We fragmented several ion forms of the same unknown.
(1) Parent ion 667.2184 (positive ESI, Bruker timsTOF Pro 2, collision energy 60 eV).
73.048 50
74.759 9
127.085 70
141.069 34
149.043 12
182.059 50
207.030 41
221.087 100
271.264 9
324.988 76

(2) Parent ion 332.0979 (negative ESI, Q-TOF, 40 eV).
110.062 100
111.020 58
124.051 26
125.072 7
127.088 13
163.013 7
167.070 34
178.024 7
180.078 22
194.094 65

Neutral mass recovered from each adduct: 333.1056 from 667.2184 as [2M+H]+, 333.1052 from 332.0979 as [M-H]-.
Suggest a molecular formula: C12H14F3N5O3. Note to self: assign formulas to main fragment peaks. from the [M-H]- precursor, 180.078 C8H10N3O2-; 127.088 C6H11N2O-; 124.051 C5H6N3O-; 111.020 C4H3N2O2-; 110.062 C6H8NO-. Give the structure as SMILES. CC(C)c1cc(NC(=O)NC(C)c2nc(C(F)(F)F)no2)no1.
